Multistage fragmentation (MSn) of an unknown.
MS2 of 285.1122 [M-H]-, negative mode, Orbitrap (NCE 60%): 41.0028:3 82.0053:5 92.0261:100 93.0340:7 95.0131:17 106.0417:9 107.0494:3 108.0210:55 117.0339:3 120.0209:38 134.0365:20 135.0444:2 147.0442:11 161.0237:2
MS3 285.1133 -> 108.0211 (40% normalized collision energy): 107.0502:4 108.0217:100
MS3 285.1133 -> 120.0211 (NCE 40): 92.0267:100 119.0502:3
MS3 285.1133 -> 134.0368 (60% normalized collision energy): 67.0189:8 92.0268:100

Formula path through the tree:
C17H17O4- -(C10H13O2)-> C7H4O2-
C17H17O4- -(C9H11O2)-> C8H6O2-
formula	C17H18O4
smiles	COc1cccc(OC)c1CCC(=O)c1ccc(O)cc1
name	Cochinchinenin A
